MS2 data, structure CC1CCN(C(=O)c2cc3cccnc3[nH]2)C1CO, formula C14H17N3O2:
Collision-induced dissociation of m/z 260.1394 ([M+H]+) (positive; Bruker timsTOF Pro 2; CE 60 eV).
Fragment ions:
x 90.0350 | ab 56
x 117.0456 | ab 100
x 145.0407 | ab 23
